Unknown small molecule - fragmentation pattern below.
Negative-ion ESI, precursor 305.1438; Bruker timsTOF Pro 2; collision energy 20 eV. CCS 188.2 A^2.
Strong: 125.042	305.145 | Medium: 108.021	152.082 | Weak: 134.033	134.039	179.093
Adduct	[M-H]-
Neutral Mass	306.1514
Fragments	152.082 C7H10N3O-, 125.042 C7H9S-, 108.021 C4H2N3O-
Formula	C15H22N4OS
Rdbe	7
Smiles	CCc1sc(C(=O)Nc2cnn(CCN(C)C)c2)cc1C
